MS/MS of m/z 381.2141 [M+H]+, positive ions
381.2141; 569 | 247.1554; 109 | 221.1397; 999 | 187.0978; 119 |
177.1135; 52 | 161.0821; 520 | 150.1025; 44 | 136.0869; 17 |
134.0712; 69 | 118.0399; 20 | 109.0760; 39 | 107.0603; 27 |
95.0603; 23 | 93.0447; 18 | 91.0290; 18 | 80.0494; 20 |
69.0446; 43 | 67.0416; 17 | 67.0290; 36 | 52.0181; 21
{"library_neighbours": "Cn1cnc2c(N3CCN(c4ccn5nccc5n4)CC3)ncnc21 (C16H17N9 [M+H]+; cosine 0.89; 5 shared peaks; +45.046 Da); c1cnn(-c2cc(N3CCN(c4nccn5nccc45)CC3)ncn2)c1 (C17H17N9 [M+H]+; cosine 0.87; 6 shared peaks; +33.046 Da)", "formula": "C19H24N8O", "fragments": "247.1554 C13H19N4O+, 221.1397 C11H17N4O+, 187.0978 C10H11N4+, 161.0821 C8H9N4+, 134.0712 C7H8N3+", "smiles": "Cc1cc(N2CCOCC2)nc(N2CCN(c3ccn4nccc4n3)CC2)n1", "name": "4-[6-methyl-2-(4-{pyrazolo[1,5-a]pyrimidin-5-yl}piperazin-1-yl)pyrimidin-4-yl]morpholine", "instrument": "Orbitrap ID-X, MSn scans merged into one pseudo-MS2", "collision_energy": "merged NCE 20/40/45/60"}
